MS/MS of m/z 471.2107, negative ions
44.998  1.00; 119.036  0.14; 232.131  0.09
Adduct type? [M+HCOO]-. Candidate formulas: C26H32FO2P (+0.2 ppm), C20H26N8O3 (-0.7 ppm), C17H27FN8O4 (-3.4 ppm), C14H31ClN8O5 (+4.5 ppm); 56 CHNOPSFCl formulas within 5 ppm. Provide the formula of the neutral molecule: C20H26N8O3. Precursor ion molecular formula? C21H27N8O5-. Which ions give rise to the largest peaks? 232.131 C10H14N7-. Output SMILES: CCn1nnc2c(N3CCN(C(=O)NCc4ccc(OC)c(OC)c4)CC3)ncnc21. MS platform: Orbitrap ID-X. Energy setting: stepped or merged NCE 15/20/60.
